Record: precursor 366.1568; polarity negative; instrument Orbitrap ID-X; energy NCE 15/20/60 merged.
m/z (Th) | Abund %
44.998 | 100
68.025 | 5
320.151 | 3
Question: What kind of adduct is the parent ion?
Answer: [M+HCOO]-
Question: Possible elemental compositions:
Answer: C18H19N5O (-1.1 ppm), C12H24ClF4N3 (-2.8 ppm), C15H25F2NO2S (+3.7 ppm); 12 CHNOPSFCl formulas within 5 ppm
Question: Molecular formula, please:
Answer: C18H19N5O
Question: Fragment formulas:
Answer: 68.025 C2H2N3-
Question: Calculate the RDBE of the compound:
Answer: 12
Question: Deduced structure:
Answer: C(Cn1nccn1)NC(=O)NC(c1ccccc1)c1ccccc1
